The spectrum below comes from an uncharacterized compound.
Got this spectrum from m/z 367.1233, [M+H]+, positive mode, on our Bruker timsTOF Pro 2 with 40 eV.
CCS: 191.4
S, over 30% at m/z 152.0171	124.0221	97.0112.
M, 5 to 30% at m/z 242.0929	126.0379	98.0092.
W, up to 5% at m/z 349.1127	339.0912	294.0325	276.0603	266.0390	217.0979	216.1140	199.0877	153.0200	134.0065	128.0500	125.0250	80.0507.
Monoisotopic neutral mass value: 366.1150. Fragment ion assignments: 242.0929 C13H12N3O2+; 199.0877 C12H11N2O+; 152.0171 C7H6NOS+; 126.0379 C6H8NS+; 124.0221 C6H6NS+. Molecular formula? C19H18N4O2S. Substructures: amide, benzene ring, pyridine, thiazole. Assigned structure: CCNC(=O)c1cc(NC(=O)c2scnc2C2CC2)nc2ccccc12. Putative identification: 2-(4-cyclopropyl-1,3-thiazole-5-amido)-N-ethylquinoline-4-carboxamide.
